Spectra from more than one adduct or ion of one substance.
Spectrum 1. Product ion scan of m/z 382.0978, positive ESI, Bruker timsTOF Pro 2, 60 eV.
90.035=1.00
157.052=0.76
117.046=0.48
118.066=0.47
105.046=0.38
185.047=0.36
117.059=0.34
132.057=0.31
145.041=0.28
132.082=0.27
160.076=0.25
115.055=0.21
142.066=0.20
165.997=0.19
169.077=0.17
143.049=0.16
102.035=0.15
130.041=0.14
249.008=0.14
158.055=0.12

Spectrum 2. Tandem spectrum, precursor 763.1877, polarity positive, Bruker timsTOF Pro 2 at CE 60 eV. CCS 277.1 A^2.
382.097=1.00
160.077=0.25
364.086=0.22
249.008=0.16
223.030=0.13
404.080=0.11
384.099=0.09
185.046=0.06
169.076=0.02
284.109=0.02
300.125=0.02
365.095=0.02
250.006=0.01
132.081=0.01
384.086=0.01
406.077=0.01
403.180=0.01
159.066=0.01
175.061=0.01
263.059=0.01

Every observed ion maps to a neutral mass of 381.0905 from 382.0978 as [M+H]+, 381.0902 from 763.1877 as [2M+H]+.
formula: C18H15N5O3S
fragments: from the [M+H]+ precursor, 185.047 C9H5N4O+; 157.052 C8H5N4+; 118.066 C8H8N+; 117.059 C8H7N+; 90.035 C6H4N+
smiles: CC1Cc2ccccc2N1C(=O)c1nc2n(n1)-c1ccccc1S(=O)(=O)N2
